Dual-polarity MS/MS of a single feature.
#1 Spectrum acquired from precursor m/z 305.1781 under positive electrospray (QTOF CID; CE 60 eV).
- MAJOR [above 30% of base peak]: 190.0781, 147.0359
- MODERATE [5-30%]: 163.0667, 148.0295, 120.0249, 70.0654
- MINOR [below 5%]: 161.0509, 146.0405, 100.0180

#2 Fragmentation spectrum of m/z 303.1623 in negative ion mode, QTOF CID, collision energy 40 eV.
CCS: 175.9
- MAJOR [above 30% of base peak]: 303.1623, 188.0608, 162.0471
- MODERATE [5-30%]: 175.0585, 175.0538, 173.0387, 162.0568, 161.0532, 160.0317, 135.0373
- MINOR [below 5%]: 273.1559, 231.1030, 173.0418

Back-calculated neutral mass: 304.1708 from 305.1781 as [M+H]+; 304.1696 from 303.1623 as [M-H]-.
Q: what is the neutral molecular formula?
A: C16H21FN4O
Q: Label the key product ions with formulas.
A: from the [M-H]- precursor, 162.0471 C8H5FN3-; 161.0532 C9H6FN2-; 160.0317 C8H3FN3-
Q: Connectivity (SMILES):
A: CC1(C)COCCN1CCNc1ncnc2ccc(F)cc12
